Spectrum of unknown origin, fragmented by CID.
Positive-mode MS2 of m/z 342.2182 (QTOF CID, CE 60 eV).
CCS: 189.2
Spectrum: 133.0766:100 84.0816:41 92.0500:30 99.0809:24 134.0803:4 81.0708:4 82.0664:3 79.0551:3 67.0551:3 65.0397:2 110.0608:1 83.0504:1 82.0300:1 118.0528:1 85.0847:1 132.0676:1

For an [M+H]+ ion, the uncharged species has mass 342.2182 - 1.0073 = 341.2109 Da.
How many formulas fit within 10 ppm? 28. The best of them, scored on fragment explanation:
C17H28FN3O3 -1.6 ppm, 99%
C20H27N3O2 +1.7 ppm, 98%
C18H32NO3P -3.1 ppm, 99%
The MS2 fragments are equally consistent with C20H27N3O2 and with C17H28FN3O3; C20H27N3O2 is the formula (+1.7 ppm, RDBE 9).
What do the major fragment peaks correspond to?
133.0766 C8H9N2+, loss of C12H19NO2
99.0809 C6H11O+, loss of C14H17N3O
92.0500 C6H6N+, loss of C14H22N2O2
84.0816 C5H10N+, loss of C15H18N2O2; tetrahydropyridinium (piperidine type)
81.0708 C6H9+, loss of C14H19N3O2
Answer: C20H27N3O2, Cc1nc2ccccc2n1C1CCN(C(=O)C2CCCOC2C)CC1
